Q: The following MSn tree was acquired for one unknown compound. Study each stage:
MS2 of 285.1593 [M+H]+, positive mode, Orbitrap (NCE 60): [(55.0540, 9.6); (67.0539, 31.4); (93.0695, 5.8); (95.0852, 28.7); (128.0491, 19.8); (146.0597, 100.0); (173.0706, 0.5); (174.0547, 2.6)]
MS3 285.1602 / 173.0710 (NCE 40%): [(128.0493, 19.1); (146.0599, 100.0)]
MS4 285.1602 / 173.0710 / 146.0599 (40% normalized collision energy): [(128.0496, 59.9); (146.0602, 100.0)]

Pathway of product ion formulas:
C17H21N2O2+, minus C7H12O gives C10H9N2O+, minus CHN gives C9H8NO+
FORMULA	C17H20N2O2
SMILES	O=C(NCC1(O)CCCCC1)c1ccc2ccccc2n1
